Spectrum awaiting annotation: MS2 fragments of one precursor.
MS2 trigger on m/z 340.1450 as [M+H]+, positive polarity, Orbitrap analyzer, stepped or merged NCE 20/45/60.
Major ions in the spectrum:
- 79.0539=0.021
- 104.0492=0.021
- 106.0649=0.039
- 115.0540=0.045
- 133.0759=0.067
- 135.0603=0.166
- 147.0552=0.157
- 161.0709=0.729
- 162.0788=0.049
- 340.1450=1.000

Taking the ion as [M+H]+, the neutral mass is 340.1450 - 1.0073 = 339.1377 Da.
Of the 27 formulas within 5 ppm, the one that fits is C19H18FN3O2 (-1.7 ppm, RDBE 12).
Going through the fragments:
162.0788 C9H10N2O+, loss of C10H9FNO
161.0709 C9H9N2O+, loss of C10H10FNO
147.0552 C8H7N2O+, loss of C11H12FNO
135.0603 C9H8F+, loss of C10H11N3O2
133.0759 C8H9N2+, loss of C11H10FNO2
Which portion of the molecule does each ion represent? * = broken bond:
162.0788 *Cc1ccc(-c2ccnn2C)o1
161.0709 *Cc1ccc(-c2ccnn2C)o1
147.0552 *c1ccc(-c2ccnn2C)o1
135.0603 *C1(c2ccc(F)cc2)CC1
Candidate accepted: Cn1nccc1-c1ccc(CNC(=O)C2(c3ccc(F)cc3)CC2)o1, C19H18FN3O2.
